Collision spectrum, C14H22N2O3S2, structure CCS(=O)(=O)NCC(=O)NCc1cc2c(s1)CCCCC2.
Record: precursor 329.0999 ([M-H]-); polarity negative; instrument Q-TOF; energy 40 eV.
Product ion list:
63.963,3 = O2S- | 79.981,6 = H2NO2S- | 83.025,3 = C3H3N2O- | 93.002,17 = C2H5O2S- | 108.013,12 = C2H6NO2S- | 148.006,2 = C4H6NO3S- | 151.058,100 = C9H11S- | 153.073,3 = C9H13S- | 237.107,79 = C12H17N2OS-
Ion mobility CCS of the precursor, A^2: 184.4
